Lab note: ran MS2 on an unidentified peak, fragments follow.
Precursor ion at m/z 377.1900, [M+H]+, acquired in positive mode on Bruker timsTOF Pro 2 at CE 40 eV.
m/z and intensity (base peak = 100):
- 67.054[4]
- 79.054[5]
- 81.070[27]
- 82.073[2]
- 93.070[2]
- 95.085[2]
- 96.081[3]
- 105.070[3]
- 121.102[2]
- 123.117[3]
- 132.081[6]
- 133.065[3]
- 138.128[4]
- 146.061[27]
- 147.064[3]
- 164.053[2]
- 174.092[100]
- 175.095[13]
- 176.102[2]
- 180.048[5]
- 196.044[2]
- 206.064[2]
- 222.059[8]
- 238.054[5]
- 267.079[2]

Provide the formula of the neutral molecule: C20H28N2O3S
Groups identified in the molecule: amide; sulfonamide; benzene ring; pyrrolidine
Top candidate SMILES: CC(=O)N1CCCc2ccc(S(=O)(=O)N3CCCC3C3CCCC3)cc21
